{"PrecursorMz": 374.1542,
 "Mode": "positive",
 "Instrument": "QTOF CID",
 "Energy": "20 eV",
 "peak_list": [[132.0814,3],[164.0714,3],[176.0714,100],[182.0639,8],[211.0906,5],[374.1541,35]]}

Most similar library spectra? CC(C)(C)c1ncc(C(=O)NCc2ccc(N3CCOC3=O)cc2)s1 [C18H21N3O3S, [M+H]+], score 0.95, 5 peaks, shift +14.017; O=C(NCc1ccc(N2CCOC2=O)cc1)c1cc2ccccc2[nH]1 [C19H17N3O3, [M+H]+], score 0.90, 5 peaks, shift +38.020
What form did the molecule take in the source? [M+H]+
Neutral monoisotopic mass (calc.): 373.1460
Candidate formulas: C19H23N3O3S (+2.4 ppm), C22H19F4N (+4.2 ppm), C16H19N7O4 (-7.8 ppm); 84 CHNOPSFCl formulas within 10 ppm
Assigned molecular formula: C19H23N3O3S
Can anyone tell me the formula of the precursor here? C19H24N3O3S+
Write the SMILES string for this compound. C1(=O)OCCN1c1ccc(CNC(=O)c2sc(C)nc2CC(C)C)cc1
